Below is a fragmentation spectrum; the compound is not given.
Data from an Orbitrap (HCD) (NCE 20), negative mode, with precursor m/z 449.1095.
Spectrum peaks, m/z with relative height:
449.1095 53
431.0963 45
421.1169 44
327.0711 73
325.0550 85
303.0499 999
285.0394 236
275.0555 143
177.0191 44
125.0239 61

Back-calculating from [M-H]-, 449.1095 + 1.0073 yields a neutral mass of 450.1168 Da.
Entry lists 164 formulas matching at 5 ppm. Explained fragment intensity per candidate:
C17H19ClN8O5 +0.2 ppm, 97%
C14H22N6O9S -0.3 ppm, 97%
C22H26O6S2 -0.7 ppm, 97%
C21H22O11 +1.3 ppm, 97%
Result: C21H22O11 (+1.3 ppm, RDBE 11). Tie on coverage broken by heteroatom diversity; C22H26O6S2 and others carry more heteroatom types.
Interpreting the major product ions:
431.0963 C21H19O10-, loss of water (H2O)
327.0711 C14H15O9-, loss of C7H6O2
325.0550 C14H13O9-, loss of C7H8O2
303.0499 C15H11O7-, loss of an anhydro-deoxyhexose (C6H10O4)
285.0394 C15H9O6-, loss of C6H12O5
275.0555 C14H11O6-, loss of C7H10O5
125.0239 C6H5O3-, loss of C15H16O8
Substructure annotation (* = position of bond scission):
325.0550 *C1Oc2cc(OC3OC(*)C(O)C(O)C3O)cc(O)c2C(=O)C1O
303.0499 *Oc1cc(O)c2c(c1)OC(c1ccc(O)c(O)c1)C(O)C2=O
285.0394 *c1cc(O)c2c(c1)OC(c1ccc(O)c(O)c1)C(O)C2=O
Origin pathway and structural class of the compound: Shikimates and Phenylpropanoids; Flavonoids
What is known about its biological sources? Hypericum japonicum
So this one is Taxifolin 7-O-rhamnoside, C21H22O11, with SMILES CC1OC(Oc2cc(O)c3c(c2)OC(c2ccc(O)c(O)c2)C(O)C3=O)C(O)C(O)C1O.
